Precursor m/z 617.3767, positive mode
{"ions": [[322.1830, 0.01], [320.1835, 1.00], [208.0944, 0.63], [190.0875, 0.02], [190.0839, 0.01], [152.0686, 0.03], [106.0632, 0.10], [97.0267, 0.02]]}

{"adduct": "[2M+Na]+", "neutral_mass": "297.1940", "formula": "C16H27NO4", "smiles": "O(C(=O)C1CCCCN1C(=O)CC)C1CCCC(OC)C1", "name": "3-methoxycyclohexyl 1-propanoylpiperidine-2-carboxylate", "instrument": "Bruker timsTOF Pro 2", "collision_energy": "60 eV", "ccs": "238.9"}
